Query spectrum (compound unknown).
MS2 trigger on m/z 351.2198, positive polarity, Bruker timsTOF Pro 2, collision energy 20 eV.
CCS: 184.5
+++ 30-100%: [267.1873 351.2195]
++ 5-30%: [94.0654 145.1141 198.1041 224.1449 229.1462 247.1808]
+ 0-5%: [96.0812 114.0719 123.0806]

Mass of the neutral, [M+H]+ basis: 351.2198 - 1.0073 = 350.2125 Da
Taking C18H27FN4O2 from the 30 candidates at 10 ppm (+2.1 ppm error, RDBE 7).
Fragment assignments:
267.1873 C15H24FN2O+, loss of C3H4N2O
247.1808 C15H23N2O+, loss of C3H5FN2O
229.1462 C10H18FN4O+, loss of C8H10O
224.1449 C13H19FNO+, loss of C5H9N3O
198.1041 C9H13FN3O+, loss of C9H15NO
145.1141 C7H14FN2+, loss of C11H14N2O2
94.0654 C6H8N+, loss of C12H20FN3O2
Annotation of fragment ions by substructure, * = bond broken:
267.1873 *CN1CC(F)CC1CN(C)C(=O)CC1=CCCCC1
247.1808 *CN1CC(*)CC1CN(C)C(=O)CC1=CCCCC1
229.1462 *N(C)CC1CC(F)CN1Cc1noc(C)n1
224.1449 *C(F)CC(*)CN(C)C(=O)CC1=CCCCC1
The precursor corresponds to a C18H27FN4O2 species with structure Cc1nc(CN2CC(F)CC2CN(C)C(=O)CC2=CCCCC2)no1.
